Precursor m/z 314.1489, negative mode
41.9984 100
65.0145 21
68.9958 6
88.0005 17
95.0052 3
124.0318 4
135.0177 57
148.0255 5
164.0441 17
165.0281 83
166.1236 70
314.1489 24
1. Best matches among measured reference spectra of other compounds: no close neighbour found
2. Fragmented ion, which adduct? [M-H]-
3. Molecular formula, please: C15H20F3N3O
4. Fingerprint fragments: 41.9984 = cyanate
5. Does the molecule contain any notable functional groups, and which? amide, imidazole, trifluoromethyl
6. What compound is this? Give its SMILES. O=C(NCc1ncc(C(F)(F)F)[nH]1)C1CC1C1CCCCC1
7. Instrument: Orbitrap ID-X, MSn scans merged into one pseudo-MS2
8. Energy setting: merged NCE 20/40/45/60
